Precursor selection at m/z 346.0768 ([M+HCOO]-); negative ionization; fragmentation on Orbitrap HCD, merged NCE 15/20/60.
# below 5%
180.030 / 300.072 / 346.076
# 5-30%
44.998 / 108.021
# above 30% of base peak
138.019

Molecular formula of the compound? C12H15NO8. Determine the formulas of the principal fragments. 138.019 C6H4NO3-; 108.021 C6H4O2-; 44.998 CHO2-. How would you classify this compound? Carbohydrates and carbohydrate conjugates. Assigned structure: O(c1ccc([N+](=O)[O-])cc1)C1OC(CO)C(O)C(O)C1O. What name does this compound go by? p-Nitrophenyl-alpha-galactopyranoside.
